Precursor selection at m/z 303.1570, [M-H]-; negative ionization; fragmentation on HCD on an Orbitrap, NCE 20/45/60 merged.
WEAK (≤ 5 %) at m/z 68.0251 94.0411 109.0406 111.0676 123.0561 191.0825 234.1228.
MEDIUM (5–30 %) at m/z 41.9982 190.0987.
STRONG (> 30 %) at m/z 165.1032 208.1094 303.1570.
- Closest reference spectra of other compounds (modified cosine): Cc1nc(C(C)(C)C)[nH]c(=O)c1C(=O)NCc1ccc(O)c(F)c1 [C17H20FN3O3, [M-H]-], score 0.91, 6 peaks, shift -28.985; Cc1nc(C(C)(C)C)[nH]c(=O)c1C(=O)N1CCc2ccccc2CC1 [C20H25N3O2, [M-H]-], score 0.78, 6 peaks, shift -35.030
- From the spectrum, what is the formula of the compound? C14H20N6O2
- What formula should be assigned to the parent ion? C14H19N6O2-
- Annotate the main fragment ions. 208.1094 C10H14N3O2-, 165.1032 C9H13N2O-, 41.9982 CNO-
- Which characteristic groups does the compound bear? amide, pyrimidine
- Molecular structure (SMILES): Cc1nc(C(C)(C)C)[nH]c(=O)c1C(=O)NC(C)c1ncn[nH]1
